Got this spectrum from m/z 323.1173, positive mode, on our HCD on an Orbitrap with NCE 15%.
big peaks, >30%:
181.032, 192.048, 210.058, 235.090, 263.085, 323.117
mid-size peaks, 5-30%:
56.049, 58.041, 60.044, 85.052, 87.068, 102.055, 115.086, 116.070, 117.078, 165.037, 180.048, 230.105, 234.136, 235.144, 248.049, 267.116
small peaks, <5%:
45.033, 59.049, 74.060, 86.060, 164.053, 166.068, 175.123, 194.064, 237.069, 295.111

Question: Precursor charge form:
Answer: [M+H]+
Question: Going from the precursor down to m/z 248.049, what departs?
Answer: C3H9NO
Question: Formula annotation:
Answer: C14H18N4O3S
Question: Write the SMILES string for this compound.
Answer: COCCNC(=O)Cn1nnc2sc3c(c2c1=O)CCCC3
